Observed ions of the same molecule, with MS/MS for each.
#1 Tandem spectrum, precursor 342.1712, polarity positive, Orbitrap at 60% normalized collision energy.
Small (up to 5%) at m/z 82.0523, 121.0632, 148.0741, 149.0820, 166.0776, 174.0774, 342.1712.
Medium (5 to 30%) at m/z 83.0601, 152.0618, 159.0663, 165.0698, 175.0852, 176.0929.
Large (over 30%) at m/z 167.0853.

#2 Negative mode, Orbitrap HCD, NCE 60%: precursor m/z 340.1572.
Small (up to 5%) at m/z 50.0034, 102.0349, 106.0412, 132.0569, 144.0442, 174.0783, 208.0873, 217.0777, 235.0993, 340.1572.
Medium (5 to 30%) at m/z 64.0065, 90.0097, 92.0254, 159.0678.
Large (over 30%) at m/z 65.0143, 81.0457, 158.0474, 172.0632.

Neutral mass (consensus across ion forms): 341.1639 from 342.1712 as [M+H]+, 341.1645 from 340.1572 as [M-H]-
Question: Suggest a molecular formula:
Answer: C21H19N5
Question: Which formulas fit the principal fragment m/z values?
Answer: from the [M-H]- precursor, 172.0632 C8H6N5-; 159.0678 C8H7N4-; 158.0474 C7H4N5-; 81.0457 C4H5N2-; 65.0143 C3HN2-
Question: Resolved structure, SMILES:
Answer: Cc1nccn1-c1cc(NC(c2ccccc2)c2ccccc2)ncn1
Question: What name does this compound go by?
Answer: N-(diphenylmethyl)-6-(2-methyl-1H-imidazol-1-yl)pyrimidin-4-amine
